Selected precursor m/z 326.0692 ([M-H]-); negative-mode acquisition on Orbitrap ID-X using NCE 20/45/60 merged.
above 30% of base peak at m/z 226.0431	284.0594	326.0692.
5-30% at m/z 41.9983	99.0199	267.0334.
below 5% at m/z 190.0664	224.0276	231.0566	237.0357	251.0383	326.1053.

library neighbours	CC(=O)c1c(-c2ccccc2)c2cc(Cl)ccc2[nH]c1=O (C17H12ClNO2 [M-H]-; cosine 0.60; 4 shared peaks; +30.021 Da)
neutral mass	327.0775
formula	C17H14ClN3O2
precursor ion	C17H13ClN3O2-
fragments	284.0594 C15H11ClN3O-, 267.0334 C15H8ClN2O-, 226.0431 C14H9ClN-, 99.0199 C3H3N2O2-, 41.9983 CNO-
neutral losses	C2H2O (ketene) to 284.0594
diagnostic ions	41.9983 = cyanate
smiles	c1ccccc1-c1c(C(=O)NNC(C)=O)[nH]c2ccc(Cl)cc12
name	N'-acetyl-5-chloro-3-phenyl-1H-indole-2-carbohydrazide
